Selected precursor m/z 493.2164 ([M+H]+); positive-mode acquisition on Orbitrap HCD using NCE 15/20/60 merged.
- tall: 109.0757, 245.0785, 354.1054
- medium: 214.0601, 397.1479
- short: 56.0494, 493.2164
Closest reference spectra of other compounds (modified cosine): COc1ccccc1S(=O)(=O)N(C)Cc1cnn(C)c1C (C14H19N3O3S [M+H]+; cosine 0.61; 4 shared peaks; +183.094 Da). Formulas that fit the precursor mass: C23H35F3N2O2S2 (-0.2 ppm), C23H27F3N6O3 (-1.1 ppm), C15H29ClF4N10O2 (-1.7 ppm); 140 CHNOPSFCl formulas within 5 ppm. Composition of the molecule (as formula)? C23H27F3N6O3. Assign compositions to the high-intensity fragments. 397.1479 C18H20F3N4O3+; 245.0785 C12H12F3O2+; 109.0757 C6H9N2+; 56.0494 C3H6N+. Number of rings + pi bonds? 12. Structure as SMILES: COc1cc(C2CC(C(F)(F)F)n3ncc(C(=O)N(C)Cc4cnn(C)c4C)c3N2)ccc1OC.
